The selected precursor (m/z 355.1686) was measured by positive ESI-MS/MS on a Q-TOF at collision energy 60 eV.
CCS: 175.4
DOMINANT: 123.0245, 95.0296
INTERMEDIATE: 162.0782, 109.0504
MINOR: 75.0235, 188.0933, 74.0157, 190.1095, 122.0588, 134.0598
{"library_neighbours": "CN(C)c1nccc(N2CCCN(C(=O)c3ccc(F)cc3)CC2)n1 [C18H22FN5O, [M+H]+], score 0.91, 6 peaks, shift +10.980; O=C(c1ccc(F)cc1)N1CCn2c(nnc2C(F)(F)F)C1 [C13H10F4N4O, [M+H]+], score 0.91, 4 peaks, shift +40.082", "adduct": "[M+H]+", "candidate_formulas": "C20H23ClN4 (+0.6 ppm), C18H19FN6O (+2.5 ppm), C10H20F6N6O (+3.0 ppm), C19H24F2O4 (-8.3 ppm); 60 CHNOPSFCl formulas within 10 ppm", "formula": "C18H19FN6O", "precursor_ion": "C18H20FN6O+", "fragments": "123.0245 C7H4FO+, 95.0296 C6H4F+", "rdbe": "12", "smiles": "Cc1cc(N2CCCN(C(=O)c3cccc(F)c3)CC2)n2ncnc2n1"}
